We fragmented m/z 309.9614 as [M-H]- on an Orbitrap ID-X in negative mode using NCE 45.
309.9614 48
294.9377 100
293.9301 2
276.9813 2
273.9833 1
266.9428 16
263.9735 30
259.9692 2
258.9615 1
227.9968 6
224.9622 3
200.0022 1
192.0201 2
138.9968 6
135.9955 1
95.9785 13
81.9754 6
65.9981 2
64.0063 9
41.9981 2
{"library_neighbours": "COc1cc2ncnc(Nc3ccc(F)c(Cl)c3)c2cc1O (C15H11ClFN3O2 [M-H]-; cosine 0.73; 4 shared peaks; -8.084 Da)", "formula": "C12H7Cl2N3OS", "precursor_ion": "C12H6Cl2N3OS-", "fragments": "294.9377 C11H3Cl2N3OS-; 263.9735 C11H4Cl2N3O-; 227.9968 C11H3ClN3O-; 138.9968 C5H3N2OS-", "rdbe": "10", "smiles": "CSc1nc(-c2ccc(Cl)cc2Cl)[nH]c(=O)c1C#N", "name": "2-(2,4-dichlorophenyl)-4-hydroxy-6-(methylsulfanyl)-5-pyrimidinecarbonitrile"}
